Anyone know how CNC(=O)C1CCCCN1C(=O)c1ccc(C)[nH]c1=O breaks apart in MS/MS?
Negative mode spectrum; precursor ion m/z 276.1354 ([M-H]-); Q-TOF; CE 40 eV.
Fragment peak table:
mz,intensity
108.0461,300
128.0720,999
133.0403,70
141.1032,198
165.0674,285
